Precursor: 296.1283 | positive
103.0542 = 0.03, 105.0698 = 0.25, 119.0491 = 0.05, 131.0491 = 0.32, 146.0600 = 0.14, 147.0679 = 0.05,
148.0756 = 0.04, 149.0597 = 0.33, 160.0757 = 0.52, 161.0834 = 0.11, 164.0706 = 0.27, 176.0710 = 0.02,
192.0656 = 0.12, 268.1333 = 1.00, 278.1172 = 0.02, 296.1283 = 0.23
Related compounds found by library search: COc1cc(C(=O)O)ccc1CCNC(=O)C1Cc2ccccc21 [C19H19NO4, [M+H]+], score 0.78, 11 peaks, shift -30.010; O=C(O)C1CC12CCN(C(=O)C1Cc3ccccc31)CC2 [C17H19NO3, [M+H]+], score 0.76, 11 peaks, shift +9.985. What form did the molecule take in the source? [M+H]+. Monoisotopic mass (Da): 295.1208. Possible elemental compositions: C18H17NO3 (+0.6 ppm), C10H18F5NO3 (+1.1 ppm), C12H23Cl2N3O (-2.7 ppm), C13H18ClN5O (+3.5 ppm); 15 CHNOPSFCl formulas within 5 ppm. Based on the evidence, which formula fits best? C18H17NO3. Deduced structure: O=C(O)c1ccc(CCNC(=O)C2Cc3ccccc32)cc1. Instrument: Orbitrap ID-X. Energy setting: NCE 20.
